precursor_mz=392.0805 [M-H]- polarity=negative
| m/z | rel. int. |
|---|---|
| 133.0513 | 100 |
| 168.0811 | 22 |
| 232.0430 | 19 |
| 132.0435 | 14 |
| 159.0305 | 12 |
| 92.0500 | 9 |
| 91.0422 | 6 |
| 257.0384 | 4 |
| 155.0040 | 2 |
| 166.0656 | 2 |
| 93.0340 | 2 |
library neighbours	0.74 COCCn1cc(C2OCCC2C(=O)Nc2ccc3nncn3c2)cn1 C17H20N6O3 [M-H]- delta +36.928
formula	C19H15N5O3S
fragments	257.0384 C13H9N2O2S-; 232.0430 C12H10NO2S-; 159.0305 C7H3N4O-; 133.0513 C6H5N4-; 132.0435 C6H4N4-; 92.0500 C6H6N-; 91.0422 C6H5N-
rdbe	15
smiles	O=C(Nc1nc2ccncc2[nH]1)c1ccc(NS(=O)(=O)c2ccccc2)cc1
instrument	Orbitrap ID-X
collision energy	NCE 60%
